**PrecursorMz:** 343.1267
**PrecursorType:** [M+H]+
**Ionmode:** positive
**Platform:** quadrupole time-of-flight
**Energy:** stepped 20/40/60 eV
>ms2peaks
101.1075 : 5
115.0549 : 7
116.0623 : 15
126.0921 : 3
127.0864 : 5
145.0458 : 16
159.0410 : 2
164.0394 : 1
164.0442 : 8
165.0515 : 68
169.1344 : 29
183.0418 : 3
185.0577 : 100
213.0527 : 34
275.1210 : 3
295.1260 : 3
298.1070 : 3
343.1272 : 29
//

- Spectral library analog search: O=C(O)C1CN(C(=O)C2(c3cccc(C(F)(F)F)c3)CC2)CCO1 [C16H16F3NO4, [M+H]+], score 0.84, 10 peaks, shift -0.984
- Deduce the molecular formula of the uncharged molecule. C16H17F3N2O3
- Peak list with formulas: 213.0527 C11H8F3O+, 185.0577 C10H8F3+, 165.0515 C10H7F2+
- Neutral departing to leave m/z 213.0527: C5H10N2O2
- Resolved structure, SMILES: C1CN(C(=O)C2(c3cccc(C(F)(F)F)c3)CC2)CC(C(N)=O)O1
